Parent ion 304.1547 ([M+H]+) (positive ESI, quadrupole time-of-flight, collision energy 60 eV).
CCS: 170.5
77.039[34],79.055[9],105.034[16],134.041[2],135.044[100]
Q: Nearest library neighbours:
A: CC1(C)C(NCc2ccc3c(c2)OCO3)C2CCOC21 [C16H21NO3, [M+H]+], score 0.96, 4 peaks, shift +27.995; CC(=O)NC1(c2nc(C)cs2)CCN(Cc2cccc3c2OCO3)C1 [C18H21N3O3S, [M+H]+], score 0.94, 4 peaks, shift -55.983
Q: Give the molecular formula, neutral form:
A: C17H21NO4
Q: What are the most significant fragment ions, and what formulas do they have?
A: 135.044 C8H7O2+, 105.034 C7H5O+, 79.055 C6H7+, 77.039 C6H5+
Q: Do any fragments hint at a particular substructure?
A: 135.044 = methylenedioxybenzyl or methoxybenzoyl, 77.039 = phenyl
Q: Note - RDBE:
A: 8
Q: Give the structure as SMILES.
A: O=C(Cc1ccc2c(c1)OCO2)N(CC1CCOC1)C1CC1
